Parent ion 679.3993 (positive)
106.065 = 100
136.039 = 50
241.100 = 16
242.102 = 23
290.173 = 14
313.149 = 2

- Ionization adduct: [2M+H]+
- What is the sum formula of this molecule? C20H25N3O2
- Fragment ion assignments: 136.039 C7H6NO2+, 106.065 C7H8N+
- Functional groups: amide, tertiary amine, benzene ring, pyridine
- Report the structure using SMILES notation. Cc1cc(=O)[nH]cc1C(=O)Nc1ccc(CN2CCCCCC2)cc1
- Which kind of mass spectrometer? Bruker timsTOF Pro 2
- CE: 60 eV
- CCS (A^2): 266.3
